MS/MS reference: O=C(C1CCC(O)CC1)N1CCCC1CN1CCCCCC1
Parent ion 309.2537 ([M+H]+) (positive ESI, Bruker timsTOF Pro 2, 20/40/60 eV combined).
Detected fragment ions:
79.055=5 [C6H7+] 81.071=14 [C6H9+] 84.082=20 [C5H10N+] 109.066=3 [C7H9O+] 140.107=4 [C8H14NO+] 192.138=15 [C12H18NO+] 210.149=100 [C12H20NO2+] 309.254=94 [C18H33N2O2+]
